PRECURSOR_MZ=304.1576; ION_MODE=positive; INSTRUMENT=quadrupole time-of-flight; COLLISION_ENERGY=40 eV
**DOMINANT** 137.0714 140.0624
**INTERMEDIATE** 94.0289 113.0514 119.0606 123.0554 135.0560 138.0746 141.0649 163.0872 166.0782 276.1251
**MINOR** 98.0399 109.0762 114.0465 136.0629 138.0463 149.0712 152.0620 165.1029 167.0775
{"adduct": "[M+H]+", "candidate_formulas": "C7H20ClF2N9 (+1.6 ppm), C15H18FN5O (+2.6 ppm), C13H23FN3O2P (-2.9 ppm); 21 CHNOPSFCl formulas within 10 ppm", "formula": "C15H18FN5O", "fragments": "276.1251 C13H15FN5O+, 166.0782 C8H9FN3+, 163.0872 C9H11N2O+, 140.0624 C6H7FN3+, 137.0714 C7H9N2O+, 135.0560 C7H7N2O+, 123.0554 C6H7N2O+, 94.0289 C5H4NO+", "neutral_losses": "C2H4 (ethylene) to 276.1251", "smiles": "CCOc1cccc(N2CCN(c3ncc(F)cn3)CC2)n1"}
